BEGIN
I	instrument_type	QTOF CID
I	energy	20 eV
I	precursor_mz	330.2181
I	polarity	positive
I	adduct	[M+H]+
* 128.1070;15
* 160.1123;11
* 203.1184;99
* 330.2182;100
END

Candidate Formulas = C11H29ClFN7O (+0.6 ppm), C19H27N3O2 (+1.5 ppm), C9H28FN9OS (-4.0 ppm), C13H29F2N3O4 (-5.4 ppm), C17H26F3N3 (+8.9 ppm); 19 CHNOPSFCl formulas within 10 ppm
Formula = C19H27N3O2
Precursor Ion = C19H28N3O2+
Groups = aniline nitrogen; urea; benzene ring; piperidine; pyrrolidine
Smiles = O=C(NC1CCCN(c2ccccc2)C1)N1CCC2(CCOC2)C1
